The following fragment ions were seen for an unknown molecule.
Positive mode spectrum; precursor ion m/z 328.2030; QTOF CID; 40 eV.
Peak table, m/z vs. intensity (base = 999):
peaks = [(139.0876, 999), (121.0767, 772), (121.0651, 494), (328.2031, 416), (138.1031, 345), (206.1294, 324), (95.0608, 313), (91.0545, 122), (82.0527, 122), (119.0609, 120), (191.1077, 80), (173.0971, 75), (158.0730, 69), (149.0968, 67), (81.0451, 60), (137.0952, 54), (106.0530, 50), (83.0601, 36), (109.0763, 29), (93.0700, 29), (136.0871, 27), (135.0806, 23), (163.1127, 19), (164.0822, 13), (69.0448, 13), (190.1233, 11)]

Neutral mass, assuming [M+H]+: 328.2030 - 1.0073 = 327.1957 Da.
Accurate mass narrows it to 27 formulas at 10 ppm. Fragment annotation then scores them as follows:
C16H26FN3O3 -0.3 ppm, 97%
C19H25N3O2 +3.2 ppm, 99%
C16H29N3O2S -7.1 ppm, 96%
C12H22FN9O +7.9 ppm, 97%
Equal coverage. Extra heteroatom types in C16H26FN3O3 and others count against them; C19H25N3O2 stands (+3.2 ppm, RDBE 9).
Diagnostic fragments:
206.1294 C11H16N3O+, loss of C8H10O
191.1077 C12H15O2+, loss of C7H11N3
138.1031 C7H12N3+, loss of C12H14O2
121.0767 C7H9N2+, loss of C12H17NO2
121.0651 C8H9O+, loss of C11H17N3O
119.0609 C7H7N2+, loss of C12H19NO2
95.0608 C5H7N2+, loss of C14H19NO2
91.0545 C7H7+, loss of C12H19N3O2; benzyl/tropylium
82.0527 C4H6N2+, loss of C15H20NO2
Fragmentation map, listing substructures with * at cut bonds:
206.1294 *C(C)CC(=O)NC1CCc2nccn2C1
191.1077 *C(=O)CC(C)Cc1ccccc1OC
138.1031 *NC1CCc2nccn2C1
121.0767 *C1CCc2nccn2C1
The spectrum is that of N-{5H,6H,7H,8H-imidazo[1,2-a]pyridin-6-yl}-4-(2-methoxyphenyl)-3-methylbutanamide, C19H25N3O2, SMILES c1cccc(OC)c1CC(C)CC(=O)NC1CCc2nccn2C1.
